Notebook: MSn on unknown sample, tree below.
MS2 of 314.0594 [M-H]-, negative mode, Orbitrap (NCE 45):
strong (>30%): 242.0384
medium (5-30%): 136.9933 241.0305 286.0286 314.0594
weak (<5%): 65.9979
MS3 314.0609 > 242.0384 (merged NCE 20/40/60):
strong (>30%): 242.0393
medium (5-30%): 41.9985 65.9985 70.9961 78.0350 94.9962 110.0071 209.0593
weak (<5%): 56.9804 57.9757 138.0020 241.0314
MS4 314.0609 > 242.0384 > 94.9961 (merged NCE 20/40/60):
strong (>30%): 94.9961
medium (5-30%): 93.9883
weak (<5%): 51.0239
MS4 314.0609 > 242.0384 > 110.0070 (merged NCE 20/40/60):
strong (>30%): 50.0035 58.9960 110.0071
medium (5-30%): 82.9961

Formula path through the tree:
C15H12N3O3S- -(C3H4O2)-> C12H8N3OS-
{"formula": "C15H13N3O3S", "smiles": "CCOC(=O)c1sc2nc(-c3ccncc3)[nH]c(=O)c2c1C"}
